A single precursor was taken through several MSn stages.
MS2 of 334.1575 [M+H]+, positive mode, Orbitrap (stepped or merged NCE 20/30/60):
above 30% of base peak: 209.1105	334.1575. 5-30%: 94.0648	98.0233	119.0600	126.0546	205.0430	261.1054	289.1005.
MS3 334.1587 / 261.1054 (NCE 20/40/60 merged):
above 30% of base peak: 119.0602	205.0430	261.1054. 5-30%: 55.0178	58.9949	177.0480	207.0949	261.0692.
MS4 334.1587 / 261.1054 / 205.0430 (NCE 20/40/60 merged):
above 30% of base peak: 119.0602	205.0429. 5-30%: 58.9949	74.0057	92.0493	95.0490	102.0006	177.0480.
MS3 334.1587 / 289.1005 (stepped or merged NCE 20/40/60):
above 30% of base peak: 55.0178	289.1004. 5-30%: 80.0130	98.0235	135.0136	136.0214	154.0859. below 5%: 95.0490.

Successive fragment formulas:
C17H24N3O2S+, minus C3H7NO gives C14H17N2OS+, minus C4H8 gives C10H9N2OS+
C17H24N3O2S+, minus C2H7N gives C15H17N2O2S+
Formula	C17H23N3O2S
Smiles	CCCCN1C(=O)C(CC(=O)NCC)SC1=Nc1ccccc1
